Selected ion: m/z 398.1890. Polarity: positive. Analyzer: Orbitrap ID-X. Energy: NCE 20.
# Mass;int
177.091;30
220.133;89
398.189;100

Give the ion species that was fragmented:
[M+H]+
MONOISOTOPIC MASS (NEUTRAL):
397.1824
Formulas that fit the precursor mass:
C14H28F5N3O2S (-1.3 ppm), C22H27N3O2S (-1.7 ppm), C24H28ClNO2 (+2.2 ppm), C17H30F2NO5P (-3.1 ppm), C14H26ClF2N7O2 (+3.2 ppm); 44 CHNOPSFCl formulas within 5 ppm
Elemental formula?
C22H27N3O2S
For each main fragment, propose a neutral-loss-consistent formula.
220.133 C13H18NO2+; 177.091 C11H13O2+
Structure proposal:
c1cc(C(=O)NCCn2nc(C)c(-c3ccsc3)c2C)ccc1OCCCC
